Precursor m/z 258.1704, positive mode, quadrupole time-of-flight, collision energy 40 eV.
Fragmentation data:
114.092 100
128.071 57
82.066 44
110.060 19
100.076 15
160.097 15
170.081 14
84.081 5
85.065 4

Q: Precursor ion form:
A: [M+H]+
Q: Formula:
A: C13H23NO4
Q: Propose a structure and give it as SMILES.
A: COCC1(C(=O)O)CCCN1C(=O)CC(C)(C)C
